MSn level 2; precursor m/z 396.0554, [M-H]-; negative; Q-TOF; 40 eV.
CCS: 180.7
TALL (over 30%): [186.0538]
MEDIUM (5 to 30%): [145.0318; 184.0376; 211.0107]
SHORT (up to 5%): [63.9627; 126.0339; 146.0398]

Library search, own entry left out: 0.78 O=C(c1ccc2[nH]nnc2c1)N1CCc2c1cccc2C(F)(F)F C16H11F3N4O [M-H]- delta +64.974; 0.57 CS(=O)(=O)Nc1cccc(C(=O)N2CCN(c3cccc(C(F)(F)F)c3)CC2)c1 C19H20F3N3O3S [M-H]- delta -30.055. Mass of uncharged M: 397.0629. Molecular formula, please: C15H18F3NO4S2. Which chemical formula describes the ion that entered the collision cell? C15H17F3NO4S2-. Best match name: 3-({[4-(trifluoromethyl)-2,3-dihydro-1H-indol-1-yl]sulfonyl}methyl)-1lambda6-thiane-1,1-dione. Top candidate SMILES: O=S1(=O)CCCC(CS(=O)(=O)N2CCc3c2cccc3C(F)(F)F)C1.
